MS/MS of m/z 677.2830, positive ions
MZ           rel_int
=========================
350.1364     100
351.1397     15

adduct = [2M+Na]+
formula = C19H21NO4
fragments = 350.1364 C19H21NNaO4+
rdbe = 10
instrument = Bruker timsTOF Pro 2
collision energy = 20 eV
ccs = 245.7
